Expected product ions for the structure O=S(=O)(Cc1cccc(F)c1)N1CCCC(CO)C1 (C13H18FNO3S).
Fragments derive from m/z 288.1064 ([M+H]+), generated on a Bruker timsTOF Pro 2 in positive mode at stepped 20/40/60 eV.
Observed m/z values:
MAJOR (30-100%) | 109.0458, 224.1454
MODERATE (5-30%) | 83.0304
MINOR (0-5%) | 114.0926
